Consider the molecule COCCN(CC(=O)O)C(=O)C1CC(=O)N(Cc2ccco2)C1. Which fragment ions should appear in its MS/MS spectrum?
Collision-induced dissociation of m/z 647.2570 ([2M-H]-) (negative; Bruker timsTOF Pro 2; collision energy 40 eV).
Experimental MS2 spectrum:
strong (>30%): 190.051 [C10H8NO3-] 323.125 [C15H19N2O6-]
medium (5-30%): 132.066 [C5H10NO3-] 138.056 [C7H8NO2-] 170.082 [C8H12NO3-] 192.067 [C10H10NO3-] 279.135 [C14H19N2O4-]
weak (<5%): 167.083 [C8H11N2O2-] 247.108 [C13H15N2O3-]
Ion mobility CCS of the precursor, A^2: 242.4
